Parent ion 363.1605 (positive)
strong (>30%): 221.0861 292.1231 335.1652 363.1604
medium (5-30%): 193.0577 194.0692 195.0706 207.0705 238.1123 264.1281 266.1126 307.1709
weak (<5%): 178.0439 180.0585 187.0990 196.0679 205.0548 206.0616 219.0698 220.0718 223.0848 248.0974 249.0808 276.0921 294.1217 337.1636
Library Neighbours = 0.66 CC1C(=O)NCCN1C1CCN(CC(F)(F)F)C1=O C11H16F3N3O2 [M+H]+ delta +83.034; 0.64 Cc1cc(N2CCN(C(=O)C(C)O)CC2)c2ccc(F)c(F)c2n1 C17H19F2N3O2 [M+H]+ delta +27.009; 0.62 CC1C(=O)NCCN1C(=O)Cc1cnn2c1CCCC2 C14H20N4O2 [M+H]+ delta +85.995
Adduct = [M+H]+
Formula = C16H22N6O2S
Precursor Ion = C16H23N6O2S+
Fragments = 335.1652 C15H23N6OS+; 307.1709 C14H23N6S+; 292.1231 C13H18N5OS+; 264.1281 C12H18N5S+; 238.1123 C10H16N5S+; 221.0861 C10H13N4S+; 207.0705 C9H11N4S+; 195.0706 C8H11N4S+
Neutral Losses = CO (carbon monoxide) to 335.1652
Groups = lactam, thioether, piperazine, pyrimidine
Smiles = CC1C(=O)NCCN1c1nc2c(c(N3CCNC(=O)C3C)n1)SCC2
Instrument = Bruker timsTOF Pro 2
Collision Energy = stepped 20/40/60 eV
Ccs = 190.3
